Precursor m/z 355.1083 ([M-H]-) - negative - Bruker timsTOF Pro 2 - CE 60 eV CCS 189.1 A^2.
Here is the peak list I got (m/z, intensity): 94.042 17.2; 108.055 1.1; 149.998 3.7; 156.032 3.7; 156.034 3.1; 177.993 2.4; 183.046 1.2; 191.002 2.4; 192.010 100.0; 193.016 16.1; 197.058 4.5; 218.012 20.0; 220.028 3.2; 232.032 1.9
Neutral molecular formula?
C17H17ClN6O
Compound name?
6-chloro-2-{[4-(pyrazin-2-yl)piperazin-1-yl]methyl}-3,4-dihydroquinazolin-4-one
Can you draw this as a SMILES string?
O=c1[nH]c(CN2CCN(c3cnccn3)CC2)nc2ccc(Cl)cc12
